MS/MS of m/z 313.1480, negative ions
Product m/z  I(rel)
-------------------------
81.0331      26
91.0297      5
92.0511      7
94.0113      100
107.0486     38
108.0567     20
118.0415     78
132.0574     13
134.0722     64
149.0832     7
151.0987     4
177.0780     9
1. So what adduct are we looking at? [M-H]-
2. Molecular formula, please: C14H20F2N4O2
3. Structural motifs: amide, alcohol, piperidine
4. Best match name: 2,2-difluoro-2-(1-hydroxycyclopentyl)-1-[2-(1H-1,2,4-triazol-3-yl)piperidin-1-yl]ethan-1-one
5. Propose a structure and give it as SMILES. O=C(N1CCCCC1c1nc[nH]n1)C(F)(F)C1(O)CCCC1
6. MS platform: Bruker timsTOF Pro 2
7. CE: 60 eV
8. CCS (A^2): 166.2
